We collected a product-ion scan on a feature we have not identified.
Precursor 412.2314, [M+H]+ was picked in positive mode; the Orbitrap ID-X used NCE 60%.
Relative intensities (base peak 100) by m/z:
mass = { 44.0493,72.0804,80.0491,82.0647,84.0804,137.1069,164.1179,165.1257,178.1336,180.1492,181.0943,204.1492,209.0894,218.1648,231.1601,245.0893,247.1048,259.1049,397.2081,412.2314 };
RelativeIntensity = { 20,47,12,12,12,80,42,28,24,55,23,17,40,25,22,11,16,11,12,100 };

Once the [M+H]+ adduct is accounted for, M = 412.2314 - 1.0073 = 411.2241 Da.
26 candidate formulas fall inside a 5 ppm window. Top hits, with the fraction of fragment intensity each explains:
C18H33N7S2 +0.6 ppm, 83%
C20H28F3N5O -1.1 ppm, 100%
C16H30N9O2P -4.6 ppm, 93%
Preferred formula C20H28F3N5O -- -1.1 ppm, RDBE 8, strongest fragment support.
Fragments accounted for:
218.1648 C13H20N3+, loss of C7H9F3N2O
209.0894 C8H12F3N2O+, loss of C12H17N3
180.1492 C10H18N3+, loss of C10H11F3N2O
165.1257 C9H15N3+, loss of C11H14F3N2O
164.1179 C9H14N3+, loss of C11H15F3N2O
137.1069 C8H13N2+, loss of C12H16F3N3O
72.0804 C4H10N+, loss of C16H19F3N4O
Substructure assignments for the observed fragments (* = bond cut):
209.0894 *CN(C*)C1CCN(CC(F)(F)F)C1=O
180.1492 *CN(C*)c1ccc(C(C)(C)C)nn1
137.1069 *c1ccc(C(C)(C)C)nn1
The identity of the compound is CC(C)(C)c1ccc(N2CC3CN(C4CCN(CC(F)(F)F)C4=O)CC3C2)nn1, formula C20H28F3N5O.
